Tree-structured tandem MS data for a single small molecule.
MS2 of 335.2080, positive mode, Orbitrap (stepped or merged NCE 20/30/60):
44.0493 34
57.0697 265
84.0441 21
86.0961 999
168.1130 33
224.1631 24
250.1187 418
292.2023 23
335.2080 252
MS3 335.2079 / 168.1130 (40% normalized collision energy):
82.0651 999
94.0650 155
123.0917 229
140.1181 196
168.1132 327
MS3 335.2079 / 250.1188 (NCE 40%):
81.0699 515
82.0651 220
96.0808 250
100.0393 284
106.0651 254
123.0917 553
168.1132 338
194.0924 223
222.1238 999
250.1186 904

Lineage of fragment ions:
C17H27N4O3+, minus C9H13NO2 gives C8H14N3O+
C17H27N4O3+, minus C5H11N gives C12H16N3O3+
{"adduct": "[M+H]+", "formula": "C17H26N4O3", "smiles": "CC(C)CN1CC(C(=O)N2CCC(Cc3ncon3)CC2)CC1=O"}
